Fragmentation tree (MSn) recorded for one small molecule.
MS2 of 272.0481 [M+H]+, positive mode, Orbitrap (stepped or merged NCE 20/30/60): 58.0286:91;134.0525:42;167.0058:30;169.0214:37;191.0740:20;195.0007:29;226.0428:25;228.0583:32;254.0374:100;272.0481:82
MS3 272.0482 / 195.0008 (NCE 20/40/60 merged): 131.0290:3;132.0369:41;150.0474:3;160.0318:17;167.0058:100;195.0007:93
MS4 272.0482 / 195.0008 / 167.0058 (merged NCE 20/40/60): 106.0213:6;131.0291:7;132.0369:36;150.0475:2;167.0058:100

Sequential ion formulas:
C12H12ClFNO3+, minus C2H7NO2 gives C10H5ClFO+, minus CO gives C9H5ClF+
Formula	C12H11ClFNO3
Name	2-(4-chloro-3-fluorophenyl)-1-methyl-5-oxopyrrolidine-3-carboxylic acid
Smiles	C1(C(=O)O)CC(=O)N(C)C1c1ccc(Cl)c(F)c1
